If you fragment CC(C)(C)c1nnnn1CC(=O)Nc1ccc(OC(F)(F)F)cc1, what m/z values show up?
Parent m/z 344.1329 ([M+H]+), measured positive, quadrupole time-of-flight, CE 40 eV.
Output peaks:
INTENSE, 30-100%: 190.048 | MODERATE, 5-30%: 104.050	127.098	132.045	175.038	176.034	218.043 | FAINT, 0-5%: 77.039	84.081	124.056	178.048	245.054
